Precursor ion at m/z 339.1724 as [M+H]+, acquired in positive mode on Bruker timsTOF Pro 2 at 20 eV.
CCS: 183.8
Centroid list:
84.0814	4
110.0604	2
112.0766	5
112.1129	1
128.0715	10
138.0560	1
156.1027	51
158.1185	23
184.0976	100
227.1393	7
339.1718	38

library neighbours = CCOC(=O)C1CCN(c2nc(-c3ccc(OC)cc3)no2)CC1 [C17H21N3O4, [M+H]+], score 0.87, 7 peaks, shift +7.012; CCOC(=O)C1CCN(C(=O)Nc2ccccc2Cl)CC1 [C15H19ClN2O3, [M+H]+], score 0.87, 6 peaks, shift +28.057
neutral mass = 338.1642
candidate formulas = C10H20F6N6 (-0.7 ppm), C17H23FN2O4 (+2.8 ppm), C13H28ClN4O2P (+3.8 ppm), C12H26N4O5S (+8.1 ppm), C16H26F3O2P (+8.5 ppm); 45 CHNOPSFCl formulas within 10 ppm
formula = C17H23FN2O4
precursor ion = C17H24FN2O4+
groups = ester, urea, benzene ring, piperidine, aryl fluoride
smiles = c1(OCCNC(=O)N2CCC(C(=O)OCC)CC2)ccc(F)cc1
